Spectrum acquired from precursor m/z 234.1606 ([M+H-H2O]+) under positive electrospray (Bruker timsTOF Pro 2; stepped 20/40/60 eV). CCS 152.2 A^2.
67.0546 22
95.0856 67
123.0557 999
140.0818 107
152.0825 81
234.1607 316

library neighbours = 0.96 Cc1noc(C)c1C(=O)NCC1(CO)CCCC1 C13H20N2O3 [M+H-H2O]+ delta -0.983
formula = C13H21N3O2
fragments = 152.0825 C7H10N3O+, 140.0818 C6H10N3O+, 123.0557 C6H7N2O+, 95.0856 C7H11+
smiles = N(CC1CCCCC1O)C(=O)c1cc(C)n(C)n1
